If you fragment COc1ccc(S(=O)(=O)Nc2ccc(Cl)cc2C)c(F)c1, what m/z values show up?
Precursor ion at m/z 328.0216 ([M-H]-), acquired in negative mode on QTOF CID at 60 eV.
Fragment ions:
75.023 (11) "C6H3-"
90.010 (12)
95.030 (5) "C6H4F-"
105.034 (49) "C7H5O-"
110.017 (100)
111.025 (3) "C6H4FO-"
125.041 (20) "C7H6FO-"
126.013 (14)
140.026 (2) "C7H7ClN-"
161.039 (3)
164.050 (12)
185.041 (18)
192.045 (60)
198.036 (3)
212.051 (41)
228.023 (3)
